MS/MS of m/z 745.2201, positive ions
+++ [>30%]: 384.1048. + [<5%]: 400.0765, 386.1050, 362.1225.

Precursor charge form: [2M+Na]+
Formula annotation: C19H20FNO3S
Instrument: Bruker timsTOF Pro 2
Energy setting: 20/40/60 eV combined
Collision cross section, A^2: 258.7
